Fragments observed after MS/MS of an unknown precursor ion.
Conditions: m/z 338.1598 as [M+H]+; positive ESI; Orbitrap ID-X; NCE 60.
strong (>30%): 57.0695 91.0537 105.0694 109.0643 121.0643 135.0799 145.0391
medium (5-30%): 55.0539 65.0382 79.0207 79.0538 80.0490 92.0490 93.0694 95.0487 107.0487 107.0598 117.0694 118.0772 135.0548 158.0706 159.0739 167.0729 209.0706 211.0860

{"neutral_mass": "337.1539", "precursor_ion": "C18H20N5O2+", "fragments": "135.0799 C9H11O+; 105.0694 C8H9+; 95.0487 C6H7O+; 65.0382 C5H5+; 57.0695 C4H9+", "diagnostic_ions": "57.0695 = butyl cation", "formula": "C18H19N5O2", "rdbe": "12", "groups": "amide, benzene ring", "smiles": "CC(C)(C)c1ccc(Oc2nnnn2-c2ccc(C(N)=O)cc2)cc1"}
